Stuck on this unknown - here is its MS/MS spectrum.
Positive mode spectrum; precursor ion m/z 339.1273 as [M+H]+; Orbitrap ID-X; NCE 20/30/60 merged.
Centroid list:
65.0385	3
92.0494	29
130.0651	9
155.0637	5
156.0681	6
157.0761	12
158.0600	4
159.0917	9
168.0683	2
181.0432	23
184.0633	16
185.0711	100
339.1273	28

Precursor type [M+H]+; M(neutral) = 339.1273 - 1.0073 = 338.1200 Da.
5 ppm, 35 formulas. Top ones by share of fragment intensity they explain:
C18H18N4OS -0.3 ppm, 100%
C17H20ClFN2O2 +0.9 ppm, 100%
C16H20FN2O3P +1.4 ppm, 90%
C15H16F2N4O3 +2.9 ppm, 87%
C15H19FN4O2S -3.7 ppm, 100%
Tie-break: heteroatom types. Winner C18H18N4OS (-0.3 ppm, RDBE 12); runner-up C17H20ClFN2O2 needs more element kinds.
Assign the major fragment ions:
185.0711 C11H9N2O+, loss of C7H10N2S
184.0633 C11H8N2O+, loss of C7H11N2S
181.0432 C8H9N2OS+, loss of C10H10N2
159.0917 C10H11N2+, loss of C8H8N2OS
157.0761 C10H9N2+, loss of C8H10N2OS
156.0681 C10H8N2+, loss of C8H11N2OS
155.0637 C7H11N2S+, loss of C11H8N2O
92.0494 C6H6N+, loss of C12H13N3OS
Our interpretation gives 1-[(pyridin-4-yl)methyl]-N-(4,5,6,7-tetrahydro-1,3-benzothiazol-2-yl)-1H-pyrrole-2-carboxamide (C18H18N4OS): O=C(Nc1nc2c(s1)CCCC2)c1cccn1Cc1ccncc1
